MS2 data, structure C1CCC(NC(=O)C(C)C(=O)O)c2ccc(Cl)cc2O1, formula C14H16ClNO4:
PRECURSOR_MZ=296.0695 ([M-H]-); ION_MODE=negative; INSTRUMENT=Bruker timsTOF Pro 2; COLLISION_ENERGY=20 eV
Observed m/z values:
72.0455(32)
126.9954(30)
168.0224(29)
175.0647(24)
179.0268(727)
196.0534(153)
209.0735(129)
211.0400(209)
252.0795(1000)
